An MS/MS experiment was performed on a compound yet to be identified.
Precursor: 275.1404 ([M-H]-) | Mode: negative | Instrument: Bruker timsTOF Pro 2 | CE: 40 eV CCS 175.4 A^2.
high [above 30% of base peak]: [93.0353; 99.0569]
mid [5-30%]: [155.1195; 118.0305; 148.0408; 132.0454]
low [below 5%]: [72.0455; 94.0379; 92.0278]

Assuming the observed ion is [M-H]-, M is 275.1404 + 1.0073 = 276.1477 Da.
Candidates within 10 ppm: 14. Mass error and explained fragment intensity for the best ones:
C15H20N2O3 +1.0 ppm, 100%
C8H20N8OS -1.5 ppm, 89%
C12H21FN2O4 -3.1 ppm, 86%
C10H21ClN6O +4.1 ppm, 89%
C9H21N6O2P +4.8 ppm, 84%
The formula C15H20N2O3 best accounts for the observed fragments, at +1.0 ppm and RDBE 7.
Which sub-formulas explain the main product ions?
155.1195 C8H15N2O-, loss of C7H4O2
148.0408 C8H6NO2-, loss of C7H13NO
118.0305 C7H4NO-, loss of C8H15NO2
99.0569 C4H7N2O-, loss of C11H12O2
93.0353 C6H5O-, loss of C9H14N2O2
The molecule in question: N-(3,3-dimethylcyclobutyl)-2-[(4-hydroxyphenyl)formamido]acetamide (C15H20N2O3), SMILES c1cc(O)ccc1C(=O)NCC(=O)NC1CC(C)(C)C1.
